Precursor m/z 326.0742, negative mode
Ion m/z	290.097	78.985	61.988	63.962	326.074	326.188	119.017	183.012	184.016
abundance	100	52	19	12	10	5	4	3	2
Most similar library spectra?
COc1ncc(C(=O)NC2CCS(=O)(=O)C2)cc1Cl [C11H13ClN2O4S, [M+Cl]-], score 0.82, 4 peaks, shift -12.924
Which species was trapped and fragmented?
[M+Cl]-
Assigned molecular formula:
C14H17N3O2S
Top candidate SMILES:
C1CC1(CNc1ncnc2ccc(C)cc12)S(C)(=O)=O
Instrument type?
Orbitrap ID-X
Which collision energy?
NCE 15/20/60 merged
